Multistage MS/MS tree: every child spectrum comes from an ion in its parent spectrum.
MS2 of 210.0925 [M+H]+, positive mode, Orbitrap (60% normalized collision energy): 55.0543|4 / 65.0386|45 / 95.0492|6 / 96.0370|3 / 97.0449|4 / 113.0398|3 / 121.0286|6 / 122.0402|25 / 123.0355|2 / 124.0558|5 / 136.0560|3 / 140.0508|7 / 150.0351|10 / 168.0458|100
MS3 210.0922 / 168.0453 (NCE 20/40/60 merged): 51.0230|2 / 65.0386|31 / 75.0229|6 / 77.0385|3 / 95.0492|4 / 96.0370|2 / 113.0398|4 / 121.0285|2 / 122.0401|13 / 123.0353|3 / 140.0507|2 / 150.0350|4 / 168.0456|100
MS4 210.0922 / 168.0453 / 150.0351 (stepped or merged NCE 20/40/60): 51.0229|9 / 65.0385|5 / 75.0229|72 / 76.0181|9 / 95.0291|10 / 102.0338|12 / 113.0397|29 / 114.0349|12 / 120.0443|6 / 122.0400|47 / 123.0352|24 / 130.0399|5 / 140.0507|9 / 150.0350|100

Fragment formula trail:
C11H13FNO2+, minus C3H6 gives C8H7FNO2+, minus H2O gives C8H5FNO+
FORMULA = C11H12FNO2
SMILES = O=C(O)c1ccc(F)c(N2CCCC2)c1
